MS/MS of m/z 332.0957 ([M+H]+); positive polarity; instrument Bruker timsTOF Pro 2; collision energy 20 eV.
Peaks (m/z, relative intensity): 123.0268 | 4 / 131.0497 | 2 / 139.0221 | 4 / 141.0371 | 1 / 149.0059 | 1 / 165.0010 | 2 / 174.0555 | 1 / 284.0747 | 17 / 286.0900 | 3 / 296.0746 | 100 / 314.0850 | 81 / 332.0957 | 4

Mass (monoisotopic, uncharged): 331.0878. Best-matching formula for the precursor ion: C17H18NO4S+. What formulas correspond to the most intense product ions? 314.0850 C17H16NO3S+; 296.0746 C17H14NO2S+; 284.0747 C16H14NO2S+; 139.0221 C7H7OS+; 123.0268 C7H7S+. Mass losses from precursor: H2O (water) to 314.0850; H4O2 (two waters) to 296.0746. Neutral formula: C17H17NO4S. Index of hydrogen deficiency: 10. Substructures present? carboxylic acid, amide, benzene ring, thiophene. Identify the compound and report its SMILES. O=C(O)c1cccc(CCNC(=O)c2cc3c(s2)CCOC3)c1.
